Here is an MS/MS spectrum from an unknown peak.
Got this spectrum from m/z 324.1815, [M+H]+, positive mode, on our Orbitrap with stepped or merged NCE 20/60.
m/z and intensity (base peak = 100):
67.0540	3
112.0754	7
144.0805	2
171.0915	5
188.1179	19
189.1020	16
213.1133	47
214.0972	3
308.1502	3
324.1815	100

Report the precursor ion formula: C18H22N5O+. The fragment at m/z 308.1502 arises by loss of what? CH4. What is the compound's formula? C18H21N5O. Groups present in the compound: aniline nitrogen; benzene ring; pyrimidine. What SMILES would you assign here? Cc1cc2c(C)nc(Nc3nc(=O)cc(C(C)C)[nH]3)nc2cc1C.
